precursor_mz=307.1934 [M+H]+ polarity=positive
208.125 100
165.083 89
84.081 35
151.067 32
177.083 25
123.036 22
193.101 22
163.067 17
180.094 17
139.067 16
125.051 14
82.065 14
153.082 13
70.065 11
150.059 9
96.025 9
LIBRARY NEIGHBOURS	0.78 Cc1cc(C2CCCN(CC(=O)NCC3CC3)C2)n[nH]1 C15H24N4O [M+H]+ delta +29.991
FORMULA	C16H23FN4O
SMILES	O=C(CN1CCCN(c2cncc(F)c2)CC1)N1CCCC1
INSTRUMENT	Bruker timsTOF Pro 2
COLLISION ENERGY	40 eV
CCS	171.9
